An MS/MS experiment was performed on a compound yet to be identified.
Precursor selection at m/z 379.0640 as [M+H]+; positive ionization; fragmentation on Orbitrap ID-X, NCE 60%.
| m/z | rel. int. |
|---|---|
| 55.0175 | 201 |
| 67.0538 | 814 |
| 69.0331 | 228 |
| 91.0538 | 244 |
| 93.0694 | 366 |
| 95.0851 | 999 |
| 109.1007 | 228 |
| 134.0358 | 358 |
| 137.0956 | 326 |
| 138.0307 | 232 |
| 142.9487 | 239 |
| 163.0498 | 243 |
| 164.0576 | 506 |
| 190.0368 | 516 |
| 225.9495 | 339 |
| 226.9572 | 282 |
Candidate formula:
C17H19BrN2O3
Name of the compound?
N'-[(E)-(6-bromo-1,3-benzodioxol-5-yl)methylidene]-1-methylbicyclo[4.1.0]heptane-7-carbohydrazide
Top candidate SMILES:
CC12CCCCC1C2C(=O)NN=Cc1cc2c(cc1Br)OCO2
